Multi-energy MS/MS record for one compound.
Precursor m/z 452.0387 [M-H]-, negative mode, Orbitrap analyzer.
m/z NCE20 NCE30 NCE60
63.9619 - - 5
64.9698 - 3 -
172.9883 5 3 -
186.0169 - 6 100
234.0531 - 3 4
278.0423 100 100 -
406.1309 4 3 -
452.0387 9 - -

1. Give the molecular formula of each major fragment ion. 186.0169 C8H3F3NO-
2. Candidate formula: C18H13F6NO4S
3. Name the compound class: Diphenylethers
4. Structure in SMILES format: c1cc(Oc2cccc(C(F)(F)F)c2C#N)cc(OS(=O)(=O)CCCC(F)(F)F)c1
5. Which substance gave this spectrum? BAY 59-3074
